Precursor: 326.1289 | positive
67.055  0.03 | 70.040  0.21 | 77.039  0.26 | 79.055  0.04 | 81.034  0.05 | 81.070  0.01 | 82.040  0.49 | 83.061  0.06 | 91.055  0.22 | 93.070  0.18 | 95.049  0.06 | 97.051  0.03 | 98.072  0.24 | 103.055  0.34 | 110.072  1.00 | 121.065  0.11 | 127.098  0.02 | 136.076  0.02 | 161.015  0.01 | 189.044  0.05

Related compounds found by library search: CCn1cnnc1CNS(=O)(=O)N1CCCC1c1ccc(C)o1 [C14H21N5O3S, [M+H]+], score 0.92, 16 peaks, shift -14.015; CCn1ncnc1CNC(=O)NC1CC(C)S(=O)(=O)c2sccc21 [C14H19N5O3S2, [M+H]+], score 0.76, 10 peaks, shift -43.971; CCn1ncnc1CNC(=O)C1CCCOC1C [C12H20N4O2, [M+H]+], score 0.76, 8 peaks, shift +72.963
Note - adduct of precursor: [M+H]+
Empirical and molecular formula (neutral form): C13H19N5O3S
What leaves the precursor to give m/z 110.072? C8H12N2O3S
SMILES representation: CCn1cnnc1CNS(=O)(=O)N1CCCC1c1ccco1
Which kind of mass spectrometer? Bruker timsTOF Pro 2
CE: 60 eV
Collision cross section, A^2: 168.4
